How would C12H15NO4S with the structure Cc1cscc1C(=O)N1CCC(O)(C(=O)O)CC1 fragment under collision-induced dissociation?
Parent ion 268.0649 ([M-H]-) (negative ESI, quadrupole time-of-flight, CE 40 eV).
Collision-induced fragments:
69.0353;35 <C4H5O->
97.0119;249 <C5H5S->
140.0181;1000 <C6H6NOS->
191.0409;28 <C10H9NOS->
222.0614;92 <C11H12NO2S->
268.0636;70 <C12H14NO4S->
Collision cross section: 163.2
